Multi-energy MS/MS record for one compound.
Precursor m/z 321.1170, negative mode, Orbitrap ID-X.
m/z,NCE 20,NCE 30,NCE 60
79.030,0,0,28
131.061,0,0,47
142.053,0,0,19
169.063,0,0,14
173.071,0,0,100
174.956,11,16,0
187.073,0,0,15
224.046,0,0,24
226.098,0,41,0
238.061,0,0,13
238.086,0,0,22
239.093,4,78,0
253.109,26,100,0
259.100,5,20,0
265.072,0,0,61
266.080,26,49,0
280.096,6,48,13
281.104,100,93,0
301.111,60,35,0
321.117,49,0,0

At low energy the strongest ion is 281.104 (C15H13N4O2-), but at high energy 173.071 (C10H9N2O-) outgrows it.
Ion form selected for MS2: [M-H]-
Fragment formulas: 301.111 C15H14FN4O2-; 281.104 C15H13N4O2-; 266.080 C14H10N4O2-; 265.072 C14H9N4O2-; 259.100 C13H12FN4O-; 253.109 C14H13N4O-; 239.093 C13H11N4O-; 238.061 C13H8N3O2-
Give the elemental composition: C15H16F2N4O2
Enter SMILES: CC(=O)Nc1cc(C(=O)Nc2cnn(C)c2C(F)F)ccc1C
